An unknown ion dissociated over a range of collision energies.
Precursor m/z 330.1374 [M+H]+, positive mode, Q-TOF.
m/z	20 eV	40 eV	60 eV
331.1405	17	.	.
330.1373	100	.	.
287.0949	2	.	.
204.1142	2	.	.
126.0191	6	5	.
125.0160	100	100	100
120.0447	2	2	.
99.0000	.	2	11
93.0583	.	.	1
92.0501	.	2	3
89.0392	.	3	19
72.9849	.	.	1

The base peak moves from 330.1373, C18H21ClN3O+, at the lowest energy to 125.0160, C7H6Cl+, at the highest.
Q: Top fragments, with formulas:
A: 125.0160 C7H6Cl+; 89.0392 C7H5+
Q: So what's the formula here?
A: C18H20ClN3O
Q: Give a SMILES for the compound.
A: Cc1cnccc1C(=O)N1CCN(Cc2ccc(Cl)cc2)CC1
Q: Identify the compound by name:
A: 1-[(4-chlorophenyl)methyl]-4-(3-methylpyridine-4-carbonyl)piperazine
